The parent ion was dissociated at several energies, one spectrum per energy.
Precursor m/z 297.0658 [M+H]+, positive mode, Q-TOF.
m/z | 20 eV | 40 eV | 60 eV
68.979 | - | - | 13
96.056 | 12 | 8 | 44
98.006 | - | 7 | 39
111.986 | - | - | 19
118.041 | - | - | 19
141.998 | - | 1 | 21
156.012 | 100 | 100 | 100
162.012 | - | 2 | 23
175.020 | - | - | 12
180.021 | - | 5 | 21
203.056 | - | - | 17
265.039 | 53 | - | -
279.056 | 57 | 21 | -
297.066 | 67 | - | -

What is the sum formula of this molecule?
C11H12N4O4S
Which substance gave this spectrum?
2-{3-[2-(methoxymethyl)-1,3-thiazole-4-amido]-1H-pyrazol-1-yl}acetic acid
Translate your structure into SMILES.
COCc1nc(C(=O)Nc2ccn(CC(=O)O)n2)cs1
